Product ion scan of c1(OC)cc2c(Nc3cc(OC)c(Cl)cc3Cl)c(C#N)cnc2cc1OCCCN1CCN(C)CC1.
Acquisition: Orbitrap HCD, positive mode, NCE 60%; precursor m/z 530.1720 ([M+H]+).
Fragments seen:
mz = np.array([70.0649, 98.0837, 98.0962, 113.1072, 141.1386])
rel = np.array([63, 5, 3, 87, 100])
ann = ["C4H8N+", "C5H10N2+", "C6H12N+", "C6H13N2+", "C8H17N2+"]
